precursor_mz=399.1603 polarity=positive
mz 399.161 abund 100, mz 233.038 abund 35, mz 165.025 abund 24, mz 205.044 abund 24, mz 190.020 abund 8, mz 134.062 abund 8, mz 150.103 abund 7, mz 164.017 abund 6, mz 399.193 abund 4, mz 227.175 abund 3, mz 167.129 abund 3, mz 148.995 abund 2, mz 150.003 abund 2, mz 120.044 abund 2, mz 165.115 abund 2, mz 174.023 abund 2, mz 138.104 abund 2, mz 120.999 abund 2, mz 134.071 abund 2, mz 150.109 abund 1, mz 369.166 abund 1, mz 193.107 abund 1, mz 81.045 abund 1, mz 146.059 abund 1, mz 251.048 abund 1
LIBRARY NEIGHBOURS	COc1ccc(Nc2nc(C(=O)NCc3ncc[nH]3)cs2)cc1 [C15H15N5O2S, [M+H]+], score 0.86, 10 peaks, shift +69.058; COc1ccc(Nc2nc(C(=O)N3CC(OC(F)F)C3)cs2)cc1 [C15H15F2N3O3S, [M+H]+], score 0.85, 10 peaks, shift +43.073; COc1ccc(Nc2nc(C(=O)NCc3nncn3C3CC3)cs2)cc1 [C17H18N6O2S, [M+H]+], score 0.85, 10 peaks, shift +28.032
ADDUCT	[M+H]+
NEUTRAL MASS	398.1525
FORMULA	C19H22N6O2S
FRAGMENTS	205.044 C10H9N2OS+; 164.017 C8H6NOS+; 150.103 C8H12N3+
GROUPS	amide, methoxy, aniline nitrogen, benzene ring, piperidine, thiazole
SMILES	COc1ccc(Nc2nc(C(=O)N3CCCC(c4nncn4C)C3)cs2)cc1
INSTRUMENT	Bruker timsTOF Pro 2
COLLISION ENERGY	20/40/60 eV combined
CCS	196.1
